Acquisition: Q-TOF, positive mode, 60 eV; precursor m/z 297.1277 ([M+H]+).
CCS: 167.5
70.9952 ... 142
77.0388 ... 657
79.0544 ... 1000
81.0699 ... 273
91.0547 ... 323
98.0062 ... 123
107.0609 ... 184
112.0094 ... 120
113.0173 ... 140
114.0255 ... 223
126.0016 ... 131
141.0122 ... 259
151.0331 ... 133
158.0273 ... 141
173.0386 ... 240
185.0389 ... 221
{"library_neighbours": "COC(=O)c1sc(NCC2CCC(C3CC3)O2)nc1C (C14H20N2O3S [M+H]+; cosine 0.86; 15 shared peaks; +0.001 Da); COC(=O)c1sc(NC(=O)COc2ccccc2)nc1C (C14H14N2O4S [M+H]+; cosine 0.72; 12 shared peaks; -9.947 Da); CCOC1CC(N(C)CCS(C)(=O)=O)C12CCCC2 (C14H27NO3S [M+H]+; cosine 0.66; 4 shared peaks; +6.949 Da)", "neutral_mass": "296.1195", "candidate_formulas": "C14H17F5O (+1.6 ppm), C19H17FO2 (-2.8 ppm), C14H20N2O3S (+3.2 ppm), C6H16F4N6O3 (-5.3 ppm), C11H24N2O3S2 (-8.1 ppm); 33 CHNOPSFCl formulas within 10 ppm", "formula": "C14H20N2O3S", "fragments": "185.0389 C7H9N2O2S+; 158.0273 C6H8NO2S+; 141.0122 C5H5N2OS+; 114.0255 C4H6N2S+; 91.0547 C7H7+; 81.0699 C6H9+; 79.0544 C6H7+; 77.0388 C6H5+", "smiles": "C12CCCC1CC(CNc1nc(C)c(C(=O)OC)s1)O2"}
